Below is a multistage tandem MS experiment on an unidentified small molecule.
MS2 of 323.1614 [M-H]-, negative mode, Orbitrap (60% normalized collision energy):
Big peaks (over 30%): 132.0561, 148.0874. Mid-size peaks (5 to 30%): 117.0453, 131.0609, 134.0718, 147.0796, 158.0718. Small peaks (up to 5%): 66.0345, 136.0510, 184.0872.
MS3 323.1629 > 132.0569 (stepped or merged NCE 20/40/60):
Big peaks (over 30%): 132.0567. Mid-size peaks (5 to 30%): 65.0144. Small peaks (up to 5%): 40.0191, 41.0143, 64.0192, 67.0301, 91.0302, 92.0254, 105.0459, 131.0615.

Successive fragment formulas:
C17H19N6O- -(C10H13N3O)-> C7H6N3-
formula	C17H20N6O
smiles	Cc1cc(NCC2CCC(c3nc(C4CC4)n[nH]3)O2)c(C#N)cn1
